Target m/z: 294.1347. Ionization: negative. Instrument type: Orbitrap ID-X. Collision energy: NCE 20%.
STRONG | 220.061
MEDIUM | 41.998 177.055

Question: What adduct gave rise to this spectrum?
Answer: [M-H]-
Question: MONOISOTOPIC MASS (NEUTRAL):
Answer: 295.1420
Question: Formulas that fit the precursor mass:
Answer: C15H21NO5 (0.0 ppm), C8H21N7O3S (-2.3 ppm), C16H25NS2 (-2.9 ppm); 11 CHNOPSFCl formulas within 5 ppm
Question: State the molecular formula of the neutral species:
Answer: C15H21NO5
Question: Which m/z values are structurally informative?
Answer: 41.998 = cyanate
Question: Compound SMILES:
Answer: COc1cccc(CC(NC(=O)OC(C)(C)C)C(=O)O)c1
Question: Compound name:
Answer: Boc-3-Methoxy-L-Phenylalanine
